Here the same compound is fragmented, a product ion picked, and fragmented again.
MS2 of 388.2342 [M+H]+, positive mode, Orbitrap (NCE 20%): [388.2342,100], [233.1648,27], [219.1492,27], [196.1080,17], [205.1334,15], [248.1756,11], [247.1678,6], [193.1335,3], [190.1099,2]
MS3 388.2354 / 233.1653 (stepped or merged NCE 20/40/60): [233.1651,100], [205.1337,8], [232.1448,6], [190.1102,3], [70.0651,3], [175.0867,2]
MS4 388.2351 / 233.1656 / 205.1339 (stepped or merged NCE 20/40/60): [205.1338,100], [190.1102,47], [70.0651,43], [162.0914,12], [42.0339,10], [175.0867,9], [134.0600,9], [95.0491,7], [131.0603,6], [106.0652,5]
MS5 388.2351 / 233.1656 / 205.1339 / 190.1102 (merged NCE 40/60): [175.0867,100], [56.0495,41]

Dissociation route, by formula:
C20H30N5O3+, minus C6H9N3O2 gives C14H21N2O+, minus C2H4 gives C12H17N2O+, minus CH3 gives C11H14N2O+
Formula: C20H29N5O3
Name: urapidil
Smiles: COc1ccccc1N1CCN(CCCNc2cc(=O)n(C)c(=O)n2C)CC1
